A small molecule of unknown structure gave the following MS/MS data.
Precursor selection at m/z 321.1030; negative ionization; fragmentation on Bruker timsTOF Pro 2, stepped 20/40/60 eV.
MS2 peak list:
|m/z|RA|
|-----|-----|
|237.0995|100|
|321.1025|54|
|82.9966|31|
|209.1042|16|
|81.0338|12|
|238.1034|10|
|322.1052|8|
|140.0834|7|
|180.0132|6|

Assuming [M-H]-, what neutral mass results? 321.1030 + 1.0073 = 322.1103 Da.
60 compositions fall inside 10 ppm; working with C14H18N4O3S (+1.0 ppm; RDBE 8).
Peak-by-peak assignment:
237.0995 C10H13N4O3-, loss of C4H4S
209.1042 C9H13N4O2-, loss of C5H4OS
180.0132 C8H6NO2S-, loss of C6H11N3O
140.0834 C6H10N3O-, loss of C8H7NO2S
82.9966 C4H3S-, loss of C10H14N4O3
Substructure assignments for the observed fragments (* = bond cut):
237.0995 *C(=O)NC(C)C(=O)Nc1ccn(CCOC)n1
209.1042 *NC(C)C(=O)Nc1ccn(CCOC)n1
180.0132 *C(=O)C(C)NC(=O)c1cccs1
140.0834 *Nc1ccn(CCOC)n1
Everything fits COCCn1ccc(NC(=O)C(C)NC(=O)c2cccs2)n1, a C14H18N4O3S molecule.
